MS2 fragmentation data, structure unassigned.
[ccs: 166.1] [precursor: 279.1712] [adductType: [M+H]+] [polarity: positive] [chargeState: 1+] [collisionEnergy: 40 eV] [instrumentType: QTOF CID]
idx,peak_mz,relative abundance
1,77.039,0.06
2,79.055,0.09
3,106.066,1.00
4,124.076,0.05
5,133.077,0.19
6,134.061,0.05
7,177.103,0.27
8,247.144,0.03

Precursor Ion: C15H23N2O3+
Fragments: 177.103 C10H13N2O+, 133.077 C8H9N2+, 124.076 C7H10NO+, 106.066 C7H8N+, 77.039 C6H5+
Formula: C15H22N2O3
Rdbe: 6
Smiles: CCc1ccnc(C(=O)N(CCOC)C2CCOC2)c1
